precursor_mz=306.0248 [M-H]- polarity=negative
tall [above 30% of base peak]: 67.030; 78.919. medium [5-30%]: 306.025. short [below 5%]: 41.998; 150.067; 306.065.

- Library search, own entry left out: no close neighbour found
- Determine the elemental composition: C13H14BrN3O
- Major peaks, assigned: 150.067 C7H8N3O-, 78.919 Br-, 67.030 C3H3N2-, 41.998 CNO-
- Is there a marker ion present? 78.919 = bromide, 41.998 = cyanate
- Substructures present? amide; benzene ring; imidazole; aryl bromide
- Structure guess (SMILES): O=C(NCCCn1ccnc1)c1cccc(Br)c1
- Name: 3-bromo-N-[3-(1H-imidazol-1-yl)propyl]benzamide
- MS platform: Orbitrap ID-X
- Energy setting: 30% (normalized)
